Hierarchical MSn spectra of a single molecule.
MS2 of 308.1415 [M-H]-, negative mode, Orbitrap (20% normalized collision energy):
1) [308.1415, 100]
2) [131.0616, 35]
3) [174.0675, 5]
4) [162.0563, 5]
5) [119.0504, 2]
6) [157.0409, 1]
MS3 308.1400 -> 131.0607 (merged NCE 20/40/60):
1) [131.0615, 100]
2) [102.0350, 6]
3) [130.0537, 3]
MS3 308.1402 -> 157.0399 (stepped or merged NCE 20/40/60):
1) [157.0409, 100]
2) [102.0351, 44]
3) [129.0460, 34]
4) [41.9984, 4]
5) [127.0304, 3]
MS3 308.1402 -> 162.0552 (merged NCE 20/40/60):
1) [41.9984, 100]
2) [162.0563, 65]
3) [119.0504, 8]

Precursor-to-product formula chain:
C18H18N3O2- -(C10H11NO2)-> C8H7N2-
C18H18N3O2- -(C9H13NO)-> C9H5N2O-
C18H18N3O2- -(C9H10N2)-> C9H8NO2-
- Give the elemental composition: C18H19N3O2
- Structure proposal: COc1cccc(CCNC(=O)Nc2c[nH]c3ccccc23)c1
